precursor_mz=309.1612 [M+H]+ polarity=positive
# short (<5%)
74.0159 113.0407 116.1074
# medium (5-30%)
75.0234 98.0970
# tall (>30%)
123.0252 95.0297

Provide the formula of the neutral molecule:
C16H21FN2O3
Which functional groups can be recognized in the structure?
amide; benzene ring; morpholine; aryl fluoride
So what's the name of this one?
N-[3-(2,6-dimethylmorpholin-4-yl)-3-oxopropyl]-4-fluorobenzamide
Q: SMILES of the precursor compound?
CC1CN(C(=O)CCNC(=O)c2ccc(F)cc2)CC(C)O1
Instrument:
Bruker timsTOF Pro 2
Energy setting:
60 eV
Collision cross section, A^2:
176.2
